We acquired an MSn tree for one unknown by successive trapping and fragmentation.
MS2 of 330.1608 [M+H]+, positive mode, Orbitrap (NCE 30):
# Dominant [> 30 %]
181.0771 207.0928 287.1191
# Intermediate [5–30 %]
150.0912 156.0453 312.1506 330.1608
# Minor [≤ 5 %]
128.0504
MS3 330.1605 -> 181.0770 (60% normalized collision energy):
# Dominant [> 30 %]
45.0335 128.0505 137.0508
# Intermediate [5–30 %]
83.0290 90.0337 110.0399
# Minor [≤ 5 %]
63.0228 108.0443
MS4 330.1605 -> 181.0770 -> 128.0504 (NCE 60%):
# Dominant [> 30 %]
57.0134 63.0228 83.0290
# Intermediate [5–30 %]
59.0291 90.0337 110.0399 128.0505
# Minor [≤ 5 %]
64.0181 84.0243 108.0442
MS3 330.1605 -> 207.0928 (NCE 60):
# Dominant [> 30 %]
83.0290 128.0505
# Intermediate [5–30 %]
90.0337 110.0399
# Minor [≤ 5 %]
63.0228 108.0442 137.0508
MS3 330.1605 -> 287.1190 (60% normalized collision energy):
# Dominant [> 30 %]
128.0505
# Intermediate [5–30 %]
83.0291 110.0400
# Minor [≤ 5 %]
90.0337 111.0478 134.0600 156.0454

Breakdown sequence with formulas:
C18H21FN3O2+ -(C9H11NO)-> C9H10FN2O+
C18H21FN3O2+ -(C7H9NO)-> C11H12FN2O+
C18H21FN3O2+ -(C2H5N)-> C16H16FN2O2+
Question: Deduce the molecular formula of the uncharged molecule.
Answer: C18H20FN3O2
Question: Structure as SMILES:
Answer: C1CN(C(=O)c2ccc(F)c(C)n2)CCN1c1ccccc1OC
